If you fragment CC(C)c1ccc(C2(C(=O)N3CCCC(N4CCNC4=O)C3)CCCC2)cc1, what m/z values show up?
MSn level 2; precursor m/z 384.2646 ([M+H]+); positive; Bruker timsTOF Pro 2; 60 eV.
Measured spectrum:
67.054 | 36 C5H7+
84.081 | 218 C5H10N+
91.054 | 313 C7H7+
105.070 | 261 C8H9+
117.070 | 48 C9H9+
118.077 | 29 C9H10+
131.086 | 46 C10H11+
133.102 | 999 C10H13+
145.102 | 177 C11H13+
170.130 | 50 C8H16N3O+
187.149 | 83 C14H19+
